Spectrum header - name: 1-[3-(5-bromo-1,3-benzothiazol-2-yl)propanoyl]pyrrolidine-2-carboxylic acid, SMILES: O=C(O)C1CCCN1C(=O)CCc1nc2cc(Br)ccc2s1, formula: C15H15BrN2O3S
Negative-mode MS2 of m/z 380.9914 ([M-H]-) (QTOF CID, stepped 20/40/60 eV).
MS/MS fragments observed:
114.056:100  380.991:34  78.919:13  337.002:12  211.918:10.
